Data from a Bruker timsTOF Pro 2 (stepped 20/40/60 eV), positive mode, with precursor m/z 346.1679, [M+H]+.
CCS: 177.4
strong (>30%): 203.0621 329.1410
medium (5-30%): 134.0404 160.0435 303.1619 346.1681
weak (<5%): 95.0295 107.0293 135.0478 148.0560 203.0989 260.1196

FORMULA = C17H20FN5O2
SMILES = Cc1cc(C(=O)N2CCCN(C(N)=O)CC2)nn1-c1cccc(F)c1
NAME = 4-[1-(3-fluorophenyl)-5-methyl-1H-pyrazole-3-carbonyl]-1,4-diazepane-1-carboxamide
